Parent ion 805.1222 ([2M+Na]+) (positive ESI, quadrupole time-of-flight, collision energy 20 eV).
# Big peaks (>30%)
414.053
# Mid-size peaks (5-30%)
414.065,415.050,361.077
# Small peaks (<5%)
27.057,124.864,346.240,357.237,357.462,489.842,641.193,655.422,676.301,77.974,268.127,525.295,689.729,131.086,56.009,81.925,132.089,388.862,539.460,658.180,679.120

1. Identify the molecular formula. C17H17N3O4S2
2. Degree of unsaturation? 11
3. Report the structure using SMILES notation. COc1ccc(-c2noc(C3CCCN3S(=O)(=O)c3cccs3)n2)cc1
